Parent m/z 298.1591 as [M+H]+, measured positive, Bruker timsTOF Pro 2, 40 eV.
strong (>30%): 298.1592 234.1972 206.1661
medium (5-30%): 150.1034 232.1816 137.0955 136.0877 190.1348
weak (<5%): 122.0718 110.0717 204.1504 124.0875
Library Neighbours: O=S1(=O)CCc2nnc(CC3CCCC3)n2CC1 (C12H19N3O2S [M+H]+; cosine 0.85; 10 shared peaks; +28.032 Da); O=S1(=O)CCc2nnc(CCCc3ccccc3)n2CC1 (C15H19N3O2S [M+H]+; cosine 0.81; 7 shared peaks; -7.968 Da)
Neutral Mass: 297.1511
Candidate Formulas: C9H18F3N7O (-2.3 ppm), C14H23N3O2S (+2.4 ppm), C19H20FNO (-3.6 ppm), C11H21F2N3O4 (+6.1 ppm), C15H24NO3P (+8.2 ppm); 21 CHNOPSFCl formulas within 10 ppm
Formula: C14H23N3O2S
Groups: sulfone
Smiles: O=S1(=O)CCc2nnc(CCC3CCCCC3)n2CC1
